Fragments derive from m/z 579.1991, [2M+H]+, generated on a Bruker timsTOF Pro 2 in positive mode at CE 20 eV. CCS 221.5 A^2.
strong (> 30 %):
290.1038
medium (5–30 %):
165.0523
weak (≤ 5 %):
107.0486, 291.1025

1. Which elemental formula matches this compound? C15H15NO5
2. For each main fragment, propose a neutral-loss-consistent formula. 290.1038 C15H16NO5+
3. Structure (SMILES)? CN(Cc1ccc(OCC(=O)O)cc1)C(=O)c1ccoc1
